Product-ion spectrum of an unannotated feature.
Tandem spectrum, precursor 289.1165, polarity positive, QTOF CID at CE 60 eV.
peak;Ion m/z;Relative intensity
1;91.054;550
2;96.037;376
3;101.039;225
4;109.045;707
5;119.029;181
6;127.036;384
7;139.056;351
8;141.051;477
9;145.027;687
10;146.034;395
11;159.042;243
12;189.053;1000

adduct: [M+H]+
neutral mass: 288.1086
precursor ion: C13H16F3N2O2+
fragments: 189.053 C9H8F3O+, 145.027 C7H4F3+, 91.054 C7H7+
diagnostic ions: 91.054 = benzyl/tropylium
formula: C13H15F3N2O2
rdbe: 6
groups: methoxy; urea; benzene ring; trifluoromethyl
smiles: COc1ccc(CNC(=O)NC2CC2)c(C(F)(F)F)c1
